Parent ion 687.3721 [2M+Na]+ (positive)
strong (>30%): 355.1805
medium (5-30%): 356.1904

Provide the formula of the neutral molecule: C16H26F2N2O3
Instrument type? Bruker timsTOF Pro 2
CE: 20/40/60 eV combined
Collision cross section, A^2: 231.8
